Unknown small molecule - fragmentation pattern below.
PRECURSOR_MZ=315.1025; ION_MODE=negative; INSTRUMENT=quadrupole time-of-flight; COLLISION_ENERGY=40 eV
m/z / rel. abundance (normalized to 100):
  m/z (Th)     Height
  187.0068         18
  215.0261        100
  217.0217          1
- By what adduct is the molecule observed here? [M-H]-
- Which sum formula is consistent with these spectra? C16H17ClN4O
- Resolved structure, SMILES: CC(C)NC(=O)CN(C)c1c(C#N)cnc2ccc(Cl)cc12
